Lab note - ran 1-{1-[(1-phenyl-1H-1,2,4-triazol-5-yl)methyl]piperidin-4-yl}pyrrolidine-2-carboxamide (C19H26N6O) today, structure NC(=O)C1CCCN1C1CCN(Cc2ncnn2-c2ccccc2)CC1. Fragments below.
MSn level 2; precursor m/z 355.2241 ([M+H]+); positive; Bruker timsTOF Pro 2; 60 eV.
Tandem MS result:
moz=96.0813 h=100 id=C6H10N+
moz=158.0717 h=91 id=C9H8N3+
moz=131.0608 h=78
moz=122.0970 h=36 id=C8H12N+
moz=98.0970 h=16 id=C6H12N+
moz=167.1184 h=14 id=C9H15N2O+
moz=104.0501 h=14 id=C7H6N+
moz=94.0658 h=12 id=C6H8N+
moz=77.0391 h=12 id=C6H5+
moz=70.0660 h=10 id=C4H8N+
moz=117.0577 h=9 id=C8H7N+
moz=81.0582 h=8 id=C5H7N+
moz=110.0973 h=7 id=C7H12N+
moz=68.0500 h=7 id=C4H6N+
moz=80.0500 h=6 id=C5H6N+
moz=157.0639 h=5
CCS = 183.9
